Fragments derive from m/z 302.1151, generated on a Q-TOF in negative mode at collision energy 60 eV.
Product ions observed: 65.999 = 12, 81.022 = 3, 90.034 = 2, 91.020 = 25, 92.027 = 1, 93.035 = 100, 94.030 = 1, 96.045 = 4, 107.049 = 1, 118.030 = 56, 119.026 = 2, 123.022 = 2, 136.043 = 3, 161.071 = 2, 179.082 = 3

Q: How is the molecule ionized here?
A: [M-H]-
Q: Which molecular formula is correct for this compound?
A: C15H17N3O4
Q: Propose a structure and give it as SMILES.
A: Cc1noc(C)c1C(=O)NCCNC(=O)c1ccccc1O
